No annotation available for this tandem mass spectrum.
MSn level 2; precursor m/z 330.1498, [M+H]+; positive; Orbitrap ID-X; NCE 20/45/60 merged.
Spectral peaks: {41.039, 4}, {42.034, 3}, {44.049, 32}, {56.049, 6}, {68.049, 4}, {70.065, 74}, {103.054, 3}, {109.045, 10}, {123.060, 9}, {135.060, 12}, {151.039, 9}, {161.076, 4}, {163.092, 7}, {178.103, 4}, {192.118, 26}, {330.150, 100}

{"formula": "C19H20FNO3", "smiles": "Fc1ccc(C2CCNCC2COc2ccc3c(c2)OCO3)cc1", "name": "paroxetine"}
